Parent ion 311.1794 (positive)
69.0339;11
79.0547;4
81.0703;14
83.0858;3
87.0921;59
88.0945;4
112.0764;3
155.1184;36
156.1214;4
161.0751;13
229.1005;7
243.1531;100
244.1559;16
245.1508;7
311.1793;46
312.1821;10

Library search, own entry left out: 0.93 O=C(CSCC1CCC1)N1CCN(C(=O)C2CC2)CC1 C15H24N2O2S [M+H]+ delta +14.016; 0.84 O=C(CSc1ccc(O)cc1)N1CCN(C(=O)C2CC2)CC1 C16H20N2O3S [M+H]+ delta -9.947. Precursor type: [M+H]+. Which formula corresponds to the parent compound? C16H26N2O2S. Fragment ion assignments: 243.1531 C12H23N2OS+, 155.1184 C8H15N2O+, 87.0921 C4H11N2+. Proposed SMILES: O=C(CSCC1CCCC1)N1CCN(C(=O)C2CC2)CC1. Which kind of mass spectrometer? Bruker timsTOF Pro 2. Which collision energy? stepped 20/40/60 eV. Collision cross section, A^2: 180.7.
